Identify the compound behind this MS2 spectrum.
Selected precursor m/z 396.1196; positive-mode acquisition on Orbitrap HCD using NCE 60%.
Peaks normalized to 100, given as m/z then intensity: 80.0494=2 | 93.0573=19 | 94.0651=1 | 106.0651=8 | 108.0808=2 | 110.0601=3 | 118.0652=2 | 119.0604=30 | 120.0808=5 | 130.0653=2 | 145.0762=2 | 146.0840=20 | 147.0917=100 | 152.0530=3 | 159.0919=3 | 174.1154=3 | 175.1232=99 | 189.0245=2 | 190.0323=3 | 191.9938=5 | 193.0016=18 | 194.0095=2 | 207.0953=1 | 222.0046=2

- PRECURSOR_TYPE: [M]+
- Based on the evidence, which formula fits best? C21H22N3OS2+
- Structure, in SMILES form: c1(=C2Sc3ccccc3N2C)sc(=Cc2cccc[n+]2CC)n(CC)c1=O
